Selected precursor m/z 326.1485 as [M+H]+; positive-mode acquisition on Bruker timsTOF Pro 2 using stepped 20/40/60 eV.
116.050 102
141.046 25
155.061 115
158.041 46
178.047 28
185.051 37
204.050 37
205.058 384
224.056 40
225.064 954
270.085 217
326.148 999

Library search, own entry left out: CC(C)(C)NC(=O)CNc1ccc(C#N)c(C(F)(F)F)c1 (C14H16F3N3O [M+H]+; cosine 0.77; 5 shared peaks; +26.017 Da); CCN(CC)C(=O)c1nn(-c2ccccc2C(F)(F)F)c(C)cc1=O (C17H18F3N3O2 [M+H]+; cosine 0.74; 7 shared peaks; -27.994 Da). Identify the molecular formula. C16H18F3N3O. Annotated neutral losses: C4H8 (butene) to 270.085. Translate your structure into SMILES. c1cccc2nc(C(F)(F)F)cc(NCC(=O)NC(C)(C)C)c12.
